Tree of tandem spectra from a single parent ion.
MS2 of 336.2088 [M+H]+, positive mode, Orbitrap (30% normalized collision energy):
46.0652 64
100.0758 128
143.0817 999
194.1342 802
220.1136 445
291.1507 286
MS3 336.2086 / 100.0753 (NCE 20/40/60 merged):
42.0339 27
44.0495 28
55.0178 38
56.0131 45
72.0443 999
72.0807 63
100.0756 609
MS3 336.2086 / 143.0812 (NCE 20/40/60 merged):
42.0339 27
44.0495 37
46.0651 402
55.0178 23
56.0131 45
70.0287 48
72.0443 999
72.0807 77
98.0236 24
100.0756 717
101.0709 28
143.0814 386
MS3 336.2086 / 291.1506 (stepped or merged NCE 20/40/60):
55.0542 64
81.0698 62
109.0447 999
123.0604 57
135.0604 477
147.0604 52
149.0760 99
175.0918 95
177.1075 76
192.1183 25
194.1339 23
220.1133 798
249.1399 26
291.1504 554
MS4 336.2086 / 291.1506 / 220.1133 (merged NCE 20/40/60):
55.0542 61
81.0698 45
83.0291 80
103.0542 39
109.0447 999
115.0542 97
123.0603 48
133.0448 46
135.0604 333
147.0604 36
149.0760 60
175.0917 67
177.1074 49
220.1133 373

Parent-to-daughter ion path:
C18H27FN3O2+, minus C13H17FN2O gives C5H10NO+
C18H27FN3O2+, minus C12H16FN gives C6H11N2O2+
C18H27FN3O2+, minus C2H7N gives C16H20FN2O2+, minus C3H5NO gives C13H15FNO+
FORMULA: C18H26FN3O2
SMILES: C1CN(C(=O)NCCC(=O)N(C)C)CCC1Cc1cccc(F)c1
